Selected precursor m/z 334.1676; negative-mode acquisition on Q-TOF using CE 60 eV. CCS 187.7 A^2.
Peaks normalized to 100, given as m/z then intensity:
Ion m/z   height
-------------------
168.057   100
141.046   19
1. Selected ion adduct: [M-H]-
2. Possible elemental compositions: C19H21N5O (+0.8 ppm), C18H26ClN3O (-4.7 ppm), C18H25NO5 (+4.8 ppm), C12H26N5O4P (+7.9 ppm); 28 CHNOPSFCl formulas within 10 ppm
3. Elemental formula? C19H21N5O
4. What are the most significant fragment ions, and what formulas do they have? 168.057 C10H6N3-, 141.046 C9H5N2-
5. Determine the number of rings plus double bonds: 12
6. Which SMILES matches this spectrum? O(C)CCn1nc(C)c(CNc2cc(C#N)nc3ccccc23)c1C
